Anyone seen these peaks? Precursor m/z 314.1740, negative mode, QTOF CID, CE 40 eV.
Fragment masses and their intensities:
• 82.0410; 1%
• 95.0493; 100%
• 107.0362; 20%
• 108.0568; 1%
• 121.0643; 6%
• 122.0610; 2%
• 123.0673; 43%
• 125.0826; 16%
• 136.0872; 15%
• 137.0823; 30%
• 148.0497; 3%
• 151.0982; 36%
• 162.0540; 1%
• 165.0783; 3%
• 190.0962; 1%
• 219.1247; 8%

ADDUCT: [M-H]-
FRAGMENTS: 151.0982 C7H11N4-; 137.0823 C6H9N4-; 123.0673 C5H7N4-
FORMULA: C15H21N7O
RDBE: 9
SMILES: Cc1nnc2n1CC(C(=O)Nc1cccnc1N(C)C)N(C)C2
